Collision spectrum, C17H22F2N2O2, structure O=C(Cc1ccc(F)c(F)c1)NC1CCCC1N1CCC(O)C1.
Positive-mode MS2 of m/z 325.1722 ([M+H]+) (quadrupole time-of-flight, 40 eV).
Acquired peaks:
mzs = np.array([67.0556, 84.0818, 88.0771, 127.0361, 154.1236, 172.0578, 238.1048])
intensities = np.array([10, 73, 4, 66, 7, 100, 30])
ann = ["C5H7+", "C5H10N+", "C4H10NO+", "C7H5F2+", "C9H16NO+", "C8H8F2NO+", "C13H14F2NO+"]
